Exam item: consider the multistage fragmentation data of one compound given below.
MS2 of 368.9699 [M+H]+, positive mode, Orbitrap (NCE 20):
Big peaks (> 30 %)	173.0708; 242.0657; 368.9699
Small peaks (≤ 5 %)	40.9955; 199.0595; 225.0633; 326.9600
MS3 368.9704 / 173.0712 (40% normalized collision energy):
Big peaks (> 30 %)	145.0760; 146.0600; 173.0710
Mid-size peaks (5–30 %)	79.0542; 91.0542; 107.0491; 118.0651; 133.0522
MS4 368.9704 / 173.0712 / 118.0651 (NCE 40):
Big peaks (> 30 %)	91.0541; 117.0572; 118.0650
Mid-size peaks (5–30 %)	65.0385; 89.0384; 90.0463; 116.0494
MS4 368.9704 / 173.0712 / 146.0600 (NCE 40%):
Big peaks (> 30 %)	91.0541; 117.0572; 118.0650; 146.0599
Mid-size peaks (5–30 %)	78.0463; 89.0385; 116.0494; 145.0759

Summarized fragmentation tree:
C11H9F3IN2O+, minus CF3I gives C10H9N2O+, minus C2HNO gives C8H8N+
C11H9F3IN2O+, minus CF3I gives C10H9N2O+, minus CHN gives C9H8NO+
formula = C11H8F3IN2O
smiles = Cc1cc(I)ccc1-n1[nH]c(C(F)(F)F)cc1=O
